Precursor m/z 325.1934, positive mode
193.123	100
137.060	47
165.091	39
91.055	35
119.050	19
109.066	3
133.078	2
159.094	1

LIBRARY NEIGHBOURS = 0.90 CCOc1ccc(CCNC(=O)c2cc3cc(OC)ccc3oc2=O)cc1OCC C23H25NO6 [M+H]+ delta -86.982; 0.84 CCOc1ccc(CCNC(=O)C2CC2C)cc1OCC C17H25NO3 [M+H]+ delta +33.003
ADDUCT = [M+H]+
NEUTRAL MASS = 324.1849
FORMULA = C17H25FN2O3
FRAGMENTS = 165.091 C10H13O2+, 119.050 C8H7O+
RDBE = 6
GROUPS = amide; secondary amine; benzene ring; pyrrolidine
SMILES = CCOc1ccc(C(C)NC(=O)C2(F)CCNC2)cc1OCC
INSTRUMENT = Bruker timsTOF Pro 2
COLLISION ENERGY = stepped 20/40/60 eV
CCS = 191.0
